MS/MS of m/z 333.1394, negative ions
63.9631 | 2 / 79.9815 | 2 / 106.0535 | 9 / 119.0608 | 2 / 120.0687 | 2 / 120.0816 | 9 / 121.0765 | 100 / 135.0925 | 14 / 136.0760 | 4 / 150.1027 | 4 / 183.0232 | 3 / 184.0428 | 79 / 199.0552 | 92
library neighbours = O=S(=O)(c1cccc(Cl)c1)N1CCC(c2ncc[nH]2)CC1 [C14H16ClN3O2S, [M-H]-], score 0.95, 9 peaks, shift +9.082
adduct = [M-H]-
formula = C16H22N4O2S
fragments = 184.0428 C8H10NO2S-; 135.0925 C8H11N2-; 121.0765 C7H9N2-; 120.0816 C8H10N-; 106.0535 C6H6N2-
smiles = CN(C)c1cccc(S(=O)(=O)N2CCC(c3ncc[nH]3)CC2)c1
name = 3-{[4-(1H-imidazol-2-yl)piperidin-1-yl]sulfonyl}-N,N-dimethylaniline
instrument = Bruker timsTOF Pro 2
collision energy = 40 eV
ccs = 175.8
